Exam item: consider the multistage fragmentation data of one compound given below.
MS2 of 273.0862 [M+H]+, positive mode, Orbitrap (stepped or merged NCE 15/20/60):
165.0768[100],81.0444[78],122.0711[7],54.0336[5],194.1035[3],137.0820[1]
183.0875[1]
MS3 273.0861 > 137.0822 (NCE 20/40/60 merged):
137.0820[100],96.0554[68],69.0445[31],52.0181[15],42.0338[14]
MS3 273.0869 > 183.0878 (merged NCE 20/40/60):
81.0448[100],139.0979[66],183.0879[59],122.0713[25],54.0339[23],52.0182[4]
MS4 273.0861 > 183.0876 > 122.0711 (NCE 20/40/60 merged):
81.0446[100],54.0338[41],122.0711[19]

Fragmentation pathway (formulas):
C9H14ClN6O2+ -(C3H5ClN2O2)-> C6H9N4+
Formula: C9H13ClN6O2
Smiles: Cc1ncc(CNC(=O)N(CCCl)N=O)c(N)n1
Name: Nimustine
